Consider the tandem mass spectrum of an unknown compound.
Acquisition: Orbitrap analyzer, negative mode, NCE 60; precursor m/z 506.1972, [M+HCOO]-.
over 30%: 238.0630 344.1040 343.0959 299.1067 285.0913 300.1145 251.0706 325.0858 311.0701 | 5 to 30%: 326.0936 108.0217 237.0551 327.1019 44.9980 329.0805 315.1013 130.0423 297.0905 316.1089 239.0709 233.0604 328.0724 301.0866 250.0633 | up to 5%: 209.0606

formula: C28H28FNO4
smiles: CC1=C(c2cccc(O)c2)C(c2ccc(OCCN3CC(CF)C3)cc2)Oc2ccc(O)cc21
